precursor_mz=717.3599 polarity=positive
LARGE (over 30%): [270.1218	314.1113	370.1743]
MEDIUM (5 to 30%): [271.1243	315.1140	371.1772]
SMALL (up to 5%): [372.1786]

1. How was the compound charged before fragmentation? [2M+Na]+
2. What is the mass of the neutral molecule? 347.1845
3. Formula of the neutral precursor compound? C18H25N3O4
4. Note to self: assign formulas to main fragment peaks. 370.1743 C18H25N3NaO4+, 314.1113 C14H17N3NaO4+, 270.1218 C13H17N3NaO2+
5. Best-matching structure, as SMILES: CC(C)(C)OC(=O)NCCNC(=O)C1CC(=O)N(c2ccccc2)C1
6. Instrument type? Bruker timsTOF Pro 2
7. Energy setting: 20/40/60 eV combined
8. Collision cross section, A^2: 255.2
